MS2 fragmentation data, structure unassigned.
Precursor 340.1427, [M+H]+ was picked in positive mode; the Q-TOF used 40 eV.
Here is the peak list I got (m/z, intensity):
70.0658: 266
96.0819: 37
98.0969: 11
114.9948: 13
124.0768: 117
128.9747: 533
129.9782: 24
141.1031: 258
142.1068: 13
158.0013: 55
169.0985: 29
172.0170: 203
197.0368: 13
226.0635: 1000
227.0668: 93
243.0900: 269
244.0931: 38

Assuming [M+H]+, what neutral mass results? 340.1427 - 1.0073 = 339.1354 Da.
Against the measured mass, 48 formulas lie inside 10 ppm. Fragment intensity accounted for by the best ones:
C9H22ClN9OS -0.7 ppm, 96%
C16H22ClN3O3 +1.3 ppm, 94%
C14H21N5O3S -3.2 ppm, 96%
C16H22ClN3O3 and C14H21N5O3S tie on the fragments. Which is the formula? C16H22ClN3O3 (+1.3 ppm, RDBE 7).
Interpretation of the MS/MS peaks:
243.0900 C11H16ClN2O2+, loss of C5H7NO
226.0635 C11H13ClNO2+, loss of C5H10N2O
141.1031 C7H13N2O+, loss of C9H10ClNO2
128.9747 C5H2ClO2+, loss of C11H21N3O
70.0658 C4H8N+, loss of C12H15ClN2O3; pyrrolinium (proline/pyrrolidine immonium)
Substructure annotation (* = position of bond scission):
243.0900 *NCC1CCCN(C(=O)c2ccc(Cl)o2)C1
226.0635 *CC1CCCN(C(=O)c2ccc(Cl)o2)C1
128.9747 *C(=O)c1ccc(Cl)o1
70.0658 *C1CCCN1
Identified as N-{[1-(5-chlorofuran-2-carbonyl)piperidin-3-yl]methyl}pyrrolidine-2-carboxamide (C16H22ClN3O3); SMILES: O=C(NCC1CCCN(C(=O)c2ccc(Cl)o2)C1)C1CCCN1
